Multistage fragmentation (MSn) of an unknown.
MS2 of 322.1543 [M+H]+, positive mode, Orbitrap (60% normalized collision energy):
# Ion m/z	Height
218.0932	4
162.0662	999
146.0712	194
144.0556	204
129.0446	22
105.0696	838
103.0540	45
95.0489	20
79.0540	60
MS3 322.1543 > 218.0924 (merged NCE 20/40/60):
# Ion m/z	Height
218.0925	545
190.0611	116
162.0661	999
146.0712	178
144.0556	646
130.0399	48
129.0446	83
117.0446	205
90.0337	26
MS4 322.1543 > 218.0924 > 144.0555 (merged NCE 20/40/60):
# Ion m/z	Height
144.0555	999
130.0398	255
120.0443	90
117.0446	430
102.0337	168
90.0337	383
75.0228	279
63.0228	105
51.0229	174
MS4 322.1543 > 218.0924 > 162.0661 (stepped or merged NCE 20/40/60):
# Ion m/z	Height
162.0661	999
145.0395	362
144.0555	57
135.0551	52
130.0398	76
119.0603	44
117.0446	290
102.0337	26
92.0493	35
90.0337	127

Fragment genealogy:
C19H20N3O2+ -(C8H8)-> C11H12N3O2+ -(C3H6O2)-> C8H6N3+
C19H20N3O2+ -(C8H8)-> C11H12N3O2+ -(C3H4O)-> C8H8N3O+
Q: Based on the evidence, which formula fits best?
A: C19H19N3O2
Q: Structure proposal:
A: O(CC)C(=O)c1nc(NC(C)c2ccccc2)c2ccccc2n1
